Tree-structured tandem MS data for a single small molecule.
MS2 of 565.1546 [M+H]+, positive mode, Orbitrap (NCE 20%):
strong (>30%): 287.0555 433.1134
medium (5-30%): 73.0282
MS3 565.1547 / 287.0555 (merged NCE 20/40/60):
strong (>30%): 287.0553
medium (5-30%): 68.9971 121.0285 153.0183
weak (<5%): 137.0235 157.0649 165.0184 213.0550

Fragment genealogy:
C26H29O14+, minus C11H18O8 gives C15H11O6+
1. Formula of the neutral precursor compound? C26H28O14
2. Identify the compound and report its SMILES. c1(OC2OC(C)C(O)C(O)C2O)cc(O)c2c(=O)c(OC3OCC(O)C(O)C3O)c(-c3ccc(O)cc3)oc2c1
3. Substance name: Kaenpferol 3-xyloside 7-rhamnoside
